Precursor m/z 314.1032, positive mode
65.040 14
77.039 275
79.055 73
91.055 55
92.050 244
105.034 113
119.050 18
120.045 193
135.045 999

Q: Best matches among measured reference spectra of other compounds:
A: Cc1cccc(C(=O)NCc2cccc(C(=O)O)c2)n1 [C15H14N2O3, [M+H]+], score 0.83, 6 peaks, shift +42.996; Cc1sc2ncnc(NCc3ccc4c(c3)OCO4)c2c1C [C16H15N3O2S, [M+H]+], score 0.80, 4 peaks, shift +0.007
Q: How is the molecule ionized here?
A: [M+H]+
Q: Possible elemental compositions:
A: C13H11F4N5 (+2.8 ppm), C17H15NO5 (+2.9 ppm), C11H17F2NO7 (-4.4 ppm), C12H15F4NO4 (+7.0 ppm); 47 CHNOPSFCl formulas within 10 ppm
Q: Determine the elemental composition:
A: C17H15NO5
Q: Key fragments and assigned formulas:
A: 135.045 C8H7O2+, 120.045 C7H6NO+, 105.034 C7H5O+, 92.050 C6H6N+, 91.055 C7H7+, 79.055 C6H7+, 77.039 C6H5+
Q: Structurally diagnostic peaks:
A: 135.045 = methylenedioxybenzyl or methoxybenzoyl; 105.034 = benzoyl; 91.055 = benzyl/tropylium; 77.039 = phenyl
Q: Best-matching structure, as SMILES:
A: O=C(CCc1ccc2c(c1)OCO2)Nc1ccccc1C(=O)O
Q: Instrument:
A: Bruker timsTOF Pro 2
Q: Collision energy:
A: 60 eV
Q: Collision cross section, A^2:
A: 173.2
